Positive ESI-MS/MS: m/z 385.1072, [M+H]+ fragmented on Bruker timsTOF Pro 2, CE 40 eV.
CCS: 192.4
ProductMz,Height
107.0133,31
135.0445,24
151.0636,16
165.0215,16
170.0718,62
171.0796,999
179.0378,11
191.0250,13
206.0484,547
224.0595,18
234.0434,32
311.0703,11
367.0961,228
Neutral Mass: 384.0989
Precursor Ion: C19H18ClN4O3+
Fragments: 367.0961 C19H16ClN4O2+; 234.0434 C11H9ClN3O+; 206.0484 C10H9ClN3+; 170.0718 C10H8N3+; 107.0133 C6H3O2+
Neutral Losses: H2O (water) to 367.0961
Formula: C19H17ClN4O3
Rdbe: 13
Groups: amide, benzene ring, pyridine, pyrazole, aryl chloride
Smiles: Cc1cc(C)n(-c2ccc(Cl)c(C(=O)Nc3ccc4c(c3)OCCO4)n2)n1
